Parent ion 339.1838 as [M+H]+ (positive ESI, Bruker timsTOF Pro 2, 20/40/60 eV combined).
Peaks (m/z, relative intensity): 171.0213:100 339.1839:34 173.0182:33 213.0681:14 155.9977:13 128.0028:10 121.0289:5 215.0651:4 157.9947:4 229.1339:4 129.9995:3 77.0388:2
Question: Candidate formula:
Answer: C18H27ClN2O2
Question: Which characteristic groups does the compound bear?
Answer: methoxy, primary amine, tertiary amine, benzene ring, pyrrolidine, aryl chloride
Question: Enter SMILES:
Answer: CCCOc1c(Cl)cc(CN2CC3CCC(N)C3C2)cc1OC
